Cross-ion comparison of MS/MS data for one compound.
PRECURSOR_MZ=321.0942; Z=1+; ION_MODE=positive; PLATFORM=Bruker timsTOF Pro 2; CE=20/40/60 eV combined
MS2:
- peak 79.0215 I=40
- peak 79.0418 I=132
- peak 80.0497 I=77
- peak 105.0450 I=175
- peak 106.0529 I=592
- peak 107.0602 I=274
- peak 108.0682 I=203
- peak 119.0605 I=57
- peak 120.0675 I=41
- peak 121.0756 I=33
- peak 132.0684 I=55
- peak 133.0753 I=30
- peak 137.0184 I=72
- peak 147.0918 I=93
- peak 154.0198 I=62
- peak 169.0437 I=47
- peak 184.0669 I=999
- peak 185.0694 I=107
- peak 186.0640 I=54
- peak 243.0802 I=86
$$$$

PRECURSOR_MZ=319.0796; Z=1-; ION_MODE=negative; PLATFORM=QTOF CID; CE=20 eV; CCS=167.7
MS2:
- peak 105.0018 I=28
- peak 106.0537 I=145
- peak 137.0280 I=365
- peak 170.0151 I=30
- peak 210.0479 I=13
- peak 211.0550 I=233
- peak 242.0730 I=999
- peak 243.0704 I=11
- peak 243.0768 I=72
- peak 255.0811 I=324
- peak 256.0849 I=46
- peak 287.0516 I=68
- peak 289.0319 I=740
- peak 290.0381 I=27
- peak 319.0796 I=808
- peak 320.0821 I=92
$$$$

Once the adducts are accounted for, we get 320.0869 from 321.0942 as [M+H]+; 320.0869 from 319.0796 as [M-H]-.
{"formula": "C12H20N2O4S2", "fragments": "from the [M-H]- precursor, 289.0319 C10H13N2O4S2-; 287.0516 C11H15N2O3S2-; 137.0280 C4H9O3S-", "smiles": "COC(C)CS(=O)(=O)Nc1ccccc1N=S(C)(C)=O"}
